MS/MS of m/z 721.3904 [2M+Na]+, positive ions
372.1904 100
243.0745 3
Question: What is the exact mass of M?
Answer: 349.2002
Question: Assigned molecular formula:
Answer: C18H27N3O4
Question: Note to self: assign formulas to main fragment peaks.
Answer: 372.1904 C18H27N3NaO4+
Question: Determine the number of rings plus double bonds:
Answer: 7
Question: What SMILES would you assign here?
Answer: CCOC1CCN(C(=O)NCCOc2cccc(NC(C)=O)c2)CC1
Question: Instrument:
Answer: Bruker timsTOF Pro 2
Question: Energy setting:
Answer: 40 eV
Question: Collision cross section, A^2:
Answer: 263.0
